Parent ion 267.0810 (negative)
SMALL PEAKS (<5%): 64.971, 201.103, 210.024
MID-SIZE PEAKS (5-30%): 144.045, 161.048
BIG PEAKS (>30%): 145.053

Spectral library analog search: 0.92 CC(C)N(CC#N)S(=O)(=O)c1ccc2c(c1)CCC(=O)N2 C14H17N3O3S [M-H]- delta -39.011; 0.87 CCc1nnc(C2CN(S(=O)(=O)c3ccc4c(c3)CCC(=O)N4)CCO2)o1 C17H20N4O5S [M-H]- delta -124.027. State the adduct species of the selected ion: [M-H]-. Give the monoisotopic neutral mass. 268.0882. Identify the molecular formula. C12H16N2O3S. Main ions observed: 145.053 C9H7NO-; 144.045 C9H6NO-. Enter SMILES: CCCNS(=O)(=O)c1ccc2c(c1)CCC(=O)N2. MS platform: Bruker timsTOF Pro 2. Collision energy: 40 eV. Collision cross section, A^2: 163.2.
